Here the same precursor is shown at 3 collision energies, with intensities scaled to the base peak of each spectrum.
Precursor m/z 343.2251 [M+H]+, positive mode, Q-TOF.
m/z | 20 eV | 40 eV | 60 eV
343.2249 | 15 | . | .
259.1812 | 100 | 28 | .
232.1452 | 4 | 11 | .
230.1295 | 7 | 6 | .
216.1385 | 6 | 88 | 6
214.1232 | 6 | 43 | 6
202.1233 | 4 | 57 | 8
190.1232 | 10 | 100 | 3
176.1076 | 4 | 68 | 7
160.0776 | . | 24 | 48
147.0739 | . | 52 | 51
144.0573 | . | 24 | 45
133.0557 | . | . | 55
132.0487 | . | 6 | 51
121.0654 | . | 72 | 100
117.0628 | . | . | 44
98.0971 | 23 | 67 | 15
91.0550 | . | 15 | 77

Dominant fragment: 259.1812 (C16H23N2O+) at low energy, 121.0654 (C8H9O+) at high energy.
1. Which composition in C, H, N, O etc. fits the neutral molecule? C18H26N6O
2. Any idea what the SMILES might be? C1CC1N1CCC(NC(C)c2nnnn2C)C1c1cccc(OC)c1
3. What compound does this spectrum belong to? 1-cyclopropyl-2-(3-methoxyphenyl)-N-[1-(1-methyl-1H-1,2,3,4-tetrazol-5-yl)ethyl]pyrrolidin-3-amine
